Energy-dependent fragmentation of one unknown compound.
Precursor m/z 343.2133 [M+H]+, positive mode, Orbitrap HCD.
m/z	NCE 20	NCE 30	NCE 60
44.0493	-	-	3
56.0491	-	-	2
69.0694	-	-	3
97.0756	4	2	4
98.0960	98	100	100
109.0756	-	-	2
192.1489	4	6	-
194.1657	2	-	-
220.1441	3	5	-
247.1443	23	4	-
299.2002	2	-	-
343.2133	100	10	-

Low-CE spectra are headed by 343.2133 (C19H27N4O2+); high-CE spectra are headed by 98.0960 (C6H12N+).
{"fragments": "247.1443 C14H19N2O2+; 98.0960 C6H12N+", "formula": "C19H26N4O2", "smiles": "CCc1nccn1CC1CCN(C(=O)Nc2ccccc2OC)CC1"}
